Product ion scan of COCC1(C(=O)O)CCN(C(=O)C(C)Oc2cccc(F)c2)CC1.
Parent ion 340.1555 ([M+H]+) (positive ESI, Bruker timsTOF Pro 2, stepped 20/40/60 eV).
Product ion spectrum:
340.1558 999 C17H23FNO5+
139.0567 434 C8H8FO+
294.1510 317 C16H21FNO3+
200.1292 242 C10H18NO3+
140.0707 239 C7H10NO2+
174.1139 195 C8H16NO3+
96.0817 179 C6H10N+
172.0980 150 C8H14NO3+
Ion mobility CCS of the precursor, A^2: 178.8
